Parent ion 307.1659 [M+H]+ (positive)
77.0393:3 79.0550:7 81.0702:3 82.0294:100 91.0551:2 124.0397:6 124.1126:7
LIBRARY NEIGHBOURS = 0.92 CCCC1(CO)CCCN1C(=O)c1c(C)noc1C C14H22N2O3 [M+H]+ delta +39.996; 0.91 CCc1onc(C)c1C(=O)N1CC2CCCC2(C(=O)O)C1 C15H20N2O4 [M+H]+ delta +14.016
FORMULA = C16H22N2O4
SMILES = COC(=O)C1CC2CCCCC2N1C(=O)c1c(C)noc1C
INSTRUMENT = Bruker timsTOF Pro 2
COLLISION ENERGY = 60 eV
CCS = 167.4
